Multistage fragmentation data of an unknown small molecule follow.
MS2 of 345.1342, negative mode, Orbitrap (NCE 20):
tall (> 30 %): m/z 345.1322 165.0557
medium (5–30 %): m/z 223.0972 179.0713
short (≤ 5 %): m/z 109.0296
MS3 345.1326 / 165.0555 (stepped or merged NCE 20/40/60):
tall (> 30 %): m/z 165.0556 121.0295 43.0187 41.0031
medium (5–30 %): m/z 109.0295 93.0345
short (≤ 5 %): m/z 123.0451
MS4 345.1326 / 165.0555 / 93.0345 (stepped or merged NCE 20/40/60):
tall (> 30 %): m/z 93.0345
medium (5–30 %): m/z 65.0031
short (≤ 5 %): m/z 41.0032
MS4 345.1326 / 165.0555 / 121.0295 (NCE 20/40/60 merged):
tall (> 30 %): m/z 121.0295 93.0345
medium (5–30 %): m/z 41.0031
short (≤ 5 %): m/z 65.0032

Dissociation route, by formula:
C19H21O6-, minus C10H12O3 gives C9H9O3-, minus C3H4O2 gives C6H5O-
C19H21O6-, minus C10H12O3 gives C9H9O3-, minus C2H4O gives C7H5O2-
Adduct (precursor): [M-H]-
What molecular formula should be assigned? C19H22O6
Which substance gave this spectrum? 1,7-bis(3,4-dihydroxyphenyl)-6-hydroxy-heptan-3-one
2D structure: c1(O)cc(CCC(=O)CCC(O)Cc2ccc(O)c(O)c2)ccc1O
